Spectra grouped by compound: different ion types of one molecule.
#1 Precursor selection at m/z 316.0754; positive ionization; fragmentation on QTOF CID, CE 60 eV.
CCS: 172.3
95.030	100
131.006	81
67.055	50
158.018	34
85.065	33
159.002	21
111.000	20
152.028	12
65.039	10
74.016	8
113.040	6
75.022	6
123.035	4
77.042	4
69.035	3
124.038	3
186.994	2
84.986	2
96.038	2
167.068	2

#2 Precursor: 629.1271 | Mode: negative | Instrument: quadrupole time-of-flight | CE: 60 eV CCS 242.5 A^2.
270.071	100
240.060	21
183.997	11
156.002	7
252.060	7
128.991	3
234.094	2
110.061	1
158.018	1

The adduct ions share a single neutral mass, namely 315.0681 from 316.0754 as [M+H]+, 315.0672 from 629.1271 as [2M-H]-.
{"formula": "C14H15ClFNO4", "fragments": "from the [M+H]+ precursor, 158.018 C7H6ClFN+; 131.006 C6H5ClF+; 95.030 C6H4F+; 85.065 C5H9O+; 67.055 C5H7+", "smiles": "O=C(NC(C(=O)O)c1ccc(Cl)c(F)c1)C1CCOCC1"}
